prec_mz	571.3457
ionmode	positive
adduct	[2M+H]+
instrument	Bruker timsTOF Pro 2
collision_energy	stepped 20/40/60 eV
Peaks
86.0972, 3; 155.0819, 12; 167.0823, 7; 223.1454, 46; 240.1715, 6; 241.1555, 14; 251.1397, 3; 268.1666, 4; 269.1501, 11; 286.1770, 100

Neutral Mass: 285.1689
Formula: C13H23N3O4
Fragments: 286.1770 C13H24N3O4+; 241.1555 C12H21N2O3+; 223.1454 C12H19N2O2+
Smiles: CC(C)CC(NC(=O)C1CCCN(C(N)=O)C1)C(=O)O
